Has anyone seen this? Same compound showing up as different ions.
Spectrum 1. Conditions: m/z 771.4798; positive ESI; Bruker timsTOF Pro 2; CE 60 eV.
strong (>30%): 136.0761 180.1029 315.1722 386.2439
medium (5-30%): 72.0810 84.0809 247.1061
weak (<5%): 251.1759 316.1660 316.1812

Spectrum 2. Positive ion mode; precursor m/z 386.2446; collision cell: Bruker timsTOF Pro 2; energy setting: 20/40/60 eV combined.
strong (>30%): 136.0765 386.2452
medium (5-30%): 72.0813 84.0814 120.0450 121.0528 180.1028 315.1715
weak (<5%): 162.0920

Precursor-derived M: 385.2363 from 771.4798 as [2M+H]+, 385.2373 from 386.2446 as [M+H]+.
FORMULA	C22H31N3O3
FRAGMENTS	from the [M+H]+ precursor, 315.1715 C18H23N2O3+, 180.1028 C10H14NO2+, 136.0765 C8H10NO+, 121.0528 C7H7NO+, 120.0450 C7H6NO+
SMILES	C1(C)(N2CCCC2)CCN(C(=O)C2CC(=O)N(c3ccccc3OC)C2)CC1
